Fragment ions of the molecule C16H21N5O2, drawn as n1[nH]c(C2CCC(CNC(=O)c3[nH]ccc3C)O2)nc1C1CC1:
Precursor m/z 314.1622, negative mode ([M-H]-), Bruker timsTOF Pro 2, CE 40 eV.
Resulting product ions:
Small peaks (below 5%) | 136.0521 [C6H6N3O-]; 137.0722 [C7H9N2O-]; 147.0809; 162.1036 [C9H12N3-]
Mid-size peaks (5-30%) | 80.0508 [C5H6N-]; 108.0568 [C5H6N3-]; 123.0569 [C6H7N2O-]; 134.0723 [C7H8N3-]; 165.0669 [C8H9N2O2-]; 189.1146 [C10H13N4-]
Big peaks (above 30% of base peak) | 148.0881 [C8H10N3-]; 207.1251 [C10H15N4O-]
CCS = 177.4
